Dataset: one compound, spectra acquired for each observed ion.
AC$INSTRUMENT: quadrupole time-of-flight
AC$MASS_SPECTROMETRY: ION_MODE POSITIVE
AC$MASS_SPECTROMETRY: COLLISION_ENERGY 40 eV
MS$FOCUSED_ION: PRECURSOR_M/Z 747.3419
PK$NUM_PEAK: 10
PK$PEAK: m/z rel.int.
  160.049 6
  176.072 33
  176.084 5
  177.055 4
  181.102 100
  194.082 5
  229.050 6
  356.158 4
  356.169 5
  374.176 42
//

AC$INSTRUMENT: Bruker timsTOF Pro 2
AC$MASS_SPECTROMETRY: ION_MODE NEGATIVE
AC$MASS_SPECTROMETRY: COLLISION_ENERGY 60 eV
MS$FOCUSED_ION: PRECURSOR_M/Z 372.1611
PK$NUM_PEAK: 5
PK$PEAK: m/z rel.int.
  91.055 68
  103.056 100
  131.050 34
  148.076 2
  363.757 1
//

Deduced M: 373.1673 from 747.3419 as [2M+H]+, 373.1684 from 372.1611 as [M-H]-.
Molecular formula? C24H23NO3
Fragment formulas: from the [M-H]- precursor, 131.050 C9H7O-, 103.056 C8H7-, 91.055 C7H7-
Identify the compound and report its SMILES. O=C(CCc1ccccc1C(=O)O)NC(Cc1ccccc1)c1ccccc1
